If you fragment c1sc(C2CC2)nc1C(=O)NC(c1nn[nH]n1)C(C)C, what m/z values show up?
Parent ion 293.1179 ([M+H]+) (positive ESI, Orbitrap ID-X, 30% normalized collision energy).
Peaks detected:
{125.0823: 2 = C5H9N4+, 151.0326: 7 = C7H7N2S+, 169.0434: 2 = C7H9N2OS+, 170.0273: 100, 205.0798: 13 = C11H13N2S+, 223.0904: 47 = C11H15N2OS+}
